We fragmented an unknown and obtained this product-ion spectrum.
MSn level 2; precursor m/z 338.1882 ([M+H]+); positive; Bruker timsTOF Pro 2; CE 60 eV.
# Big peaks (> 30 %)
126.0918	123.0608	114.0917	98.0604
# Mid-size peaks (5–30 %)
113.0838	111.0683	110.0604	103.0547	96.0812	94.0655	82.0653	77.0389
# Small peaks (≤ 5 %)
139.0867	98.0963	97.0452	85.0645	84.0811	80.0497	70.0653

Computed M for [M+H]+: 338.1882 - 1.0073 = 337.1809
Taking C17H24FN3O3 from the 31 candidates at 10 ppm (+2.2 ppm error, RDBE 7).
Taking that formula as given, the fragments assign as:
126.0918 C7H12NO+, loss of C10H13FN2O2
123.0608 C8H8F+, loss of C9H17N3O3
114.0917 C6H12NO+, loss of C11H13FN2O2
98.0604 C5H8NO+, loss of C12H17FN2O2
96.0812 C6H10N+, loss of C11H15FN2O3
Fragment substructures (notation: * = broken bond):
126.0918 *CN1CCCC1(*)COC
123.0608 *Cc1ccc(C)c(F)c1
114.0917 *N1CCCC1(*)COC
Output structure COCC1(C(N)=O)CCCN1CC(=O)NCc1ccc(C)c(F)c1, formula C17H24FN3O3.
